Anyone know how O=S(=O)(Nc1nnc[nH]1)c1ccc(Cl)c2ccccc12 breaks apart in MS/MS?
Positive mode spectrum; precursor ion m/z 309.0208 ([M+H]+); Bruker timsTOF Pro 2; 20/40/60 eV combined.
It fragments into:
[126.047   67 | 146.998   10 | 149.016   16 | 161.016   100 | 177.011   16 | 189.022   11 | 224.978   19 | 243.044   13 | 245.052   9 | 309.022   60]
CCS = 167.8
